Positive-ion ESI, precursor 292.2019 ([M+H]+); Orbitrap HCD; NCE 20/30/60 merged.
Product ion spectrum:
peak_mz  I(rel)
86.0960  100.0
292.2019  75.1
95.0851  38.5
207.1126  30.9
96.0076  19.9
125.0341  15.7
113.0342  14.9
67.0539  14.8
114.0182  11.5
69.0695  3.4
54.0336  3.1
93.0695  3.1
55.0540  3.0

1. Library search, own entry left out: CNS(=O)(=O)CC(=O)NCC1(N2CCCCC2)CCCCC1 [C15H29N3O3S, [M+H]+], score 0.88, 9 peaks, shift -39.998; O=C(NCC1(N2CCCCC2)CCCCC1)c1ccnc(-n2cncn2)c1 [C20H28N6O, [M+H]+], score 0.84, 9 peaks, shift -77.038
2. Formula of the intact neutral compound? C16H25N3O2
3. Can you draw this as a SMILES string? O=C(NCC1(N2CCCCC2)CCCCC1)c1ccon1
